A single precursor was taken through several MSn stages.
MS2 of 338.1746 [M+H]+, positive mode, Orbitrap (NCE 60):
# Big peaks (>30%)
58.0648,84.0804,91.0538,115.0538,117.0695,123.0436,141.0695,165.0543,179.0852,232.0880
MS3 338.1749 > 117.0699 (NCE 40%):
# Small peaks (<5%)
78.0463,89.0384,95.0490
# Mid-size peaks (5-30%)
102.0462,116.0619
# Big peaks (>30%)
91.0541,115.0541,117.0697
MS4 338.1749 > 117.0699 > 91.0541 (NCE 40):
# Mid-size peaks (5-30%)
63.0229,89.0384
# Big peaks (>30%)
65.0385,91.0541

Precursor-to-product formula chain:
C21H24NO3+ -(C12H15NO3)-> C9H9+ -(C2H2)-> C7H7+
So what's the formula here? C21H23NO3. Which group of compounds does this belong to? Dibenzoxepines. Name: Olopatadine. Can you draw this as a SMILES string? CN(C)CCC=C1c2ccccc2COc2ccc(CC(=O)O)cc21.
